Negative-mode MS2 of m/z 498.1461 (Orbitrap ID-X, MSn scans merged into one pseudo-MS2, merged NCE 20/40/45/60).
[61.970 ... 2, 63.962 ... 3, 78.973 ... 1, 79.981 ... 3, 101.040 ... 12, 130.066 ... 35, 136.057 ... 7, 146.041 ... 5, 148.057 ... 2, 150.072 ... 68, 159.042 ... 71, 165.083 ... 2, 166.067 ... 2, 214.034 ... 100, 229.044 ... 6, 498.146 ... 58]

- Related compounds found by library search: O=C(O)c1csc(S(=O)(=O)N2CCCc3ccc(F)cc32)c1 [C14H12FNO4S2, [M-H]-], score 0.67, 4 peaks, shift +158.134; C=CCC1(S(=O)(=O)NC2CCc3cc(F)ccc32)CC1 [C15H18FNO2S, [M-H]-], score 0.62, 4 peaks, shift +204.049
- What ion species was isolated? [M-H]-
- Elemental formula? C23H25F4N3O3S
- Fragmentation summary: 214.034 C9H9FNO2S-, 159.042 C8H6F3-, 150.072 C9H9FN-, 130.066 C9H8N-, 101.040 C8H5-
- Canonical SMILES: O=C(C(Cc1cccc(C(F)(F)F)c1)NS(=O)(=O)c1cc(F)c2c(c1)CCNC2)N1CCCC1
- Name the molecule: PFI-2
